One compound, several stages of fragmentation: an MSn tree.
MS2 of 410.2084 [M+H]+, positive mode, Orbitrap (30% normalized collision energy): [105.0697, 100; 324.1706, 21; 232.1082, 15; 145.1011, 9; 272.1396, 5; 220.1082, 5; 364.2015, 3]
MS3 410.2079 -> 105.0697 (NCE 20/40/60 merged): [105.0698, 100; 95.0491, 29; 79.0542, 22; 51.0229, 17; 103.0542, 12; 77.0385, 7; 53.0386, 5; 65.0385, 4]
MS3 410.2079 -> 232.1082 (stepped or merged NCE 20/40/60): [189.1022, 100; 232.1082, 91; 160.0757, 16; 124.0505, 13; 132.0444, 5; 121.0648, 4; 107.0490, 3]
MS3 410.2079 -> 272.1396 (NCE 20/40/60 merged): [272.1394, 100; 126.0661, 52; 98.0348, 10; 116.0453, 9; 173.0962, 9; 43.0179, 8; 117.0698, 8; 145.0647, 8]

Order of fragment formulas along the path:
C23H28N3O4+ -(C15H19N3O4)-> C8H9+
C23H28N3O4+ -(C11H14O2)-> C12H14N3O2+
C23H28N3O4+ -(C8H10O2)-> C15H18N3O2+
{"formula": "C23H27N3O4", "class": "Benzenoids > Benzene and substituted derivatives > Phenoxyacetic acid derivatives", "smiles": "Cc1ccc(Cn2nc(CCCc3ccc(OC(C)(C)C(=O)O)cc3)[nH]c2=O)cc1"}
